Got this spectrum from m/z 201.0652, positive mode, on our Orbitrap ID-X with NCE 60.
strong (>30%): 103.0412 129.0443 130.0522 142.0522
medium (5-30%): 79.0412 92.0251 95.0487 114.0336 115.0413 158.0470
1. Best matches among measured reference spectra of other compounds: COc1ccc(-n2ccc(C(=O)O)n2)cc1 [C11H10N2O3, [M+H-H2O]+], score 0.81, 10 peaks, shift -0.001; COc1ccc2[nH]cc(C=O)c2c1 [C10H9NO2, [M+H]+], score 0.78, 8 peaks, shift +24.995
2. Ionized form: [M+H-H2O]+
3. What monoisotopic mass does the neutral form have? 218.0691
4. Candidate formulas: C6H11ClN6O (+0.9 ppm), C9H12F2N2S (-2.0 ppm), C6H10F4N2O2 (+3.0 ppm), C11H10N2O3 (-3.0 ppm); 6 CHNOPSFCl formulas within 5 ppm
5. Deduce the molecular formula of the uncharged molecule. C11H10N2O3
6. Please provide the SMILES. COc1cccc(-n2ccc(C(=O)O)n2)c1
